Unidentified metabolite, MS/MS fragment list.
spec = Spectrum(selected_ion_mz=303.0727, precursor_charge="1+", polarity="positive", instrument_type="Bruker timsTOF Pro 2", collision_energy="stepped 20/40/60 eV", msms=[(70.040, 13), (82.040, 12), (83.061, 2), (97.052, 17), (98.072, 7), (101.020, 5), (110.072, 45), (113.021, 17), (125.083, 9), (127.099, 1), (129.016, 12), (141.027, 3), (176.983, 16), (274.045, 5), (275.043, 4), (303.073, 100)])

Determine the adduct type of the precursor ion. [M+H]+
Q: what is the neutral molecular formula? C11H12F2N4O2S
Functional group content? sulfonamide; benzene ring; aryl fluoride
Resolved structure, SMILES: S(=O)(=O)(NCc1nncn1CC)c1c(F)cccc1F
